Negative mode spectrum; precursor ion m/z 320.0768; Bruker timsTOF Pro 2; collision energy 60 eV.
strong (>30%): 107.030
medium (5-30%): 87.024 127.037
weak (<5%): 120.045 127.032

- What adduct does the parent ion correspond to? [M-H]-
- Neutral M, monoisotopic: 321.0846
- What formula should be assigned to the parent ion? C13H16F2NO4S-
- MS2 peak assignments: 127.037 C7H5F2-; 107.030 C7H4F-; 87.024 C7H3-
- Molecular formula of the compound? C13H17F2NO4S
- Identify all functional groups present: alcohol, sulfonamide, benzene ring, aryl fluoride
- 2D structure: Cc1cc(F)c(S(=O)(=O)NCC2CCC(CO)O2)c(F)c1
